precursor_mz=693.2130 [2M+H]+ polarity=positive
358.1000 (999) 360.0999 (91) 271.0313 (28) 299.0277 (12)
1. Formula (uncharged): C17H13F3N4O
2. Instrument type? Bruker timsTOF Pro 2
3. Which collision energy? 20/40/60 eV combined
4. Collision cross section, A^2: 265.9
